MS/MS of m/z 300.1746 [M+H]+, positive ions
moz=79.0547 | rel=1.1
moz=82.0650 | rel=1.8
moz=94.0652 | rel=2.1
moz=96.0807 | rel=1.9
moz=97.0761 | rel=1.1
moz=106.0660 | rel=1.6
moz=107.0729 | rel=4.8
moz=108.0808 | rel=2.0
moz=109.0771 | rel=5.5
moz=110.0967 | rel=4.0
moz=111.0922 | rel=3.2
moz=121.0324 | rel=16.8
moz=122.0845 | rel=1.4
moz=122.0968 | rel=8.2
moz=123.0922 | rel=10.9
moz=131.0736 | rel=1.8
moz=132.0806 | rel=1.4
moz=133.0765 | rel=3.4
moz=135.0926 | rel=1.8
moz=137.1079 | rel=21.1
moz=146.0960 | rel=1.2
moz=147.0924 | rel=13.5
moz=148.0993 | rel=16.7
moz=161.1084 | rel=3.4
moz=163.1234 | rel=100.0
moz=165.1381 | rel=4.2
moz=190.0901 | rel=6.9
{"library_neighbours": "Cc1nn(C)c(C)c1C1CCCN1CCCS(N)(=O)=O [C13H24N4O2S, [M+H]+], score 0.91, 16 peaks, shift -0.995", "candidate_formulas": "C14H22F5N (+0.3 ppm), C14H25N3O2S (+1.9 ppm), C13H27ClFNO3 (+3.3 ppm), C11H27Cl2N5 (+9.9 ppm); 18 CHNOPSFCl formulas within 10 ppm", "formula": "C14H25N3O2S", "precursor_ion": "C14H26N3O2S+", "fragments": "190.0901 C8H16NO2S+; 163.1234 C10H15N2+; 148.0993 C9H12N2+; 147.0924 C9H11N2+; 137.1079 C8H13N2+; 123.0922 C7H11N2+; 122.0968 C8H12N+; 121.0324 C4H9O2S+", "rdbe": "4", "smiles": "Cc1nn(C)c(C)c1C1CCCN1CCCS(C)(=O)=O", "instrument": "Bruker timsTOF Pro 2", "collision_energy": "40 eV", "ccs": "166.8"}
